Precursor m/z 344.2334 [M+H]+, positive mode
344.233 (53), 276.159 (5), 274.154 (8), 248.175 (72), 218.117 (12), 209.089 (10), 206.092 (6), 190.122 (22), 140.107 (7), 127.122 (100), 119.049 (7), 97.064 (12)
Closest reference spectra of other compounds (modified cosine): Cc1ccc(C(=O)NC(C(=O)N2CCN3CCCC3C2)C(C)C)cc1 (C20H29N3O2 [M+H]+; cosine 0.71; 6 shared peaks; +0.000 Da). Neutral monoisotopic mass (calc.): 343.2260. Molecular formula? C20H29N3O2. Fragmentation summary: 248.175 C14H22N3O+; 190.122 C12H16NO+; 97.064 C6H9O+. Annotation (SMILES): CC1(C)CC1C(=O)N1CCC(c2nccc(C3CCOCC3)n2)CC1. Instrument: Orbitrap ID-X. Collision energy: 20% (normalized).
